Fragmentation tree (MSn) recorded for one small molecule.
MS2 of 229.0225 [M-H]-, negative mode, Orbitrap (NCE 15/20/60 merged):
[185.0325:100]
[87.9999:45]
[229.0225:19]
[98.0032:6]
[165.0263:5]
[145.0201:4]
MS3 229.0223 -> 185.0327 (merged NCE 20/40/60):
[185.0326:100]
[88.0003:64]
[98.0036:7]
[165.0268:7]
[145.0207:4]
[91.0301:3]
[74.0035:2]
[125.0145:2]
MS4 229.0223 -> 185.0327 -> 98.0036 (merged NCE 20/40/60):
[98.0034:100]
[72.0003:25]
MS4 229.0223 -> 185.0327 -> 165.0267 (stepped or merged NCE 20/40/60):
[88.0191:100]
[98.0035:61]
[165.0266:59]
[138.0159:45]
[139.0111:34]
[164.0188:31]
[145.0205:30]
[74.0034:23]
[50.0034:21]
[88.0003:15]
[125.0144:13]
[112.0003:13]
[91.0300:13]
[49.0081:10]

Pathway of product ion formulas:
C9H4F3N2O2- -(CO2)-> C8H4F3N2- -(CH4F3N)-> C7N-
C9H4F3N2O2- -(CO2)-> C8H4F3N2- -(FH)-> C8H3F2N2-
1. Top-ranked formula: C9H5F3N2O2
2. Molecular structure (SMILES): O=C(O)c1ccc2nc(C(F)(F)F)cn2c1
3. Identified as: 2-(trifluoromethyl)imidazo[1,2-a]pyridine-6-carboxylic acid
